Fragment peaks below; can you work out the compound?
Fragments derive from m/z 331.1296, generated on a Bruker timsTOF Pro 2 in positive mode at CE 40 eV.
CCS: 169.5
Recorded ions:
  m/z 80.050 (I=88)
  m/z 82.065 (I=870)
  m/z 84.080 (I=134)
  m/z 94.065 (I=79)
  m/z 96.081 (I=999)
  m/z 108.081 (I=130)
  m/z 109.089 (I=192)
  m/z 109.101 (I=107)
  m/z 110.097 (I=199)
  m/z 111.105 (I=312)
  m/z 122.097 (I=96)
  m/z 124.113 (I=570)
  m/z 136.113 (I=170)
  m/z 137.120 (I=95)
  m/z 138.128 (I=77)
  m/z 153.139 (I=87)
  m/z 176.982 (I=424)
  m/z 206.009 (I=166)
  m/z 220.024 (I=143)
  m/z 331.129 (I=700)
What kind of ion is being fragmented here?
[M+H]+
Determine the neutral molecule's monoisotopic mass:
330.1214
Which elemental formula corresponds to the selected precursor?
C15H21F2N2O2S+
Peak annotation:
176.982 C6H3F2O2S+, 124.113 C8H14N+, 111.105 C7H13N+, 96.081 C6H10N+, 82.065 C5H8N+
What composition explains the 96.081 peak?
C6H10N+
Product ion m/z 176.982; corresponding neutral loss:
C9H18N2
Peaks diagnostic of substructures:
84.080 = tetrahydropyridinium (piperidine type)
Top-ranked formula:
C15H20F2N2O2S
Double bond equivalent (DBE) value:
6
Which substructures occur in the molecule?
secondary amine, sulfonamide, benzene ring, piperidine, pyrrolidine, aryl fluoride
Top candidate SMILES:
O=S(=O)(c1cc(F)ccc1F)N1CCC(C2CCNC2)CC1
